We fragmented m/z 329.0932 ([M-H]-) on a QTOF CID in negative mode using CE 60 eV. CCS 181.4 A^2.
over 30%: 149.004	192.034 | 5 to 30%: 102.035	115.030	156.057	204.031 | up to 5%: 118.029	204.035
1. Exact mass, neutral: 330.0996
2. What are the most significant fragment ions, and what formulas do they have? 204.035 C10H7ClN3-, 192.034 C9H7ClN3-, 156.057 C9H6N3-
3. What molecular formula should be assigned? C15H15ClN6O
4. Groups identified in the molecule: amide, benzene ring, pyrazole, aryl chloride
5. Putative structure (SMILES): Cn1nccc1C(=O)NCCc1nc(-c2ccc(Cl)cc2)n[nH]1
